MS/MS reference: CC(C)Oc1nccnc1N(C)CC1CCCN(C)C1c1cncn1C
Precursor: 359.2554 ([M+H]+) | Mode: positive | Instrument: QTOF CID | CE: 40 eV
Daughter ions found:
High [30-100%]: m/z 138.0667 [C6H8N3O+]
Mid [5-30%]: m/z 180.1139 [C9H14N3O+] 97.0398 [C4H5N2O+] 110.0972 [C7H12N+] 122.0717 [C6H8N3+] 152.1186 [C8H14N3+]
Low [0-5%]: m/z 69.0447 [C3H5N2+] 95.0606 [C5H7N2+]
CCS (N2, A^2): 180.8
